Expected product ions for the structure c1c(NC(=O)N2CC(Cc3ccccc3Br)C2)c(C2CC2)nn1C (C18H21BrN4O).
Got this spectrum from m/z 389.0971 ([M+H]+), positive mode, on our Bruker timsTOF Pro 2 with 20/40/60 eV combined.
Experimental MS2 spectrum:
above 30% of base peak at m/z 136.0510 [C6H6N3O+], 164.0822 [C8H10N3O+], 389.0975 [C18H22BrN4O+].
5-30% at m/z 149.0587 [C7H7N3O+], 168.9654 [C7H6Br+], 226.0231 [C10H13BrN+].
below 5% at m/z 109.0763 [C6H9N2+], 130.0784 [C10H10+].
Collision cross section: 192.2
